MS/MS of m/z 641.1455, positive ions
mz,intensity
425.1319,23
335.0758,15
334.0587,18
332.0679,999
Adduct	[2M+Na]+
Formula	C13H15N3O4S
Instrument	Bruker timsTOF Pro 2
Collision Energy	20/40/60 eV combined
Ccs	247.8
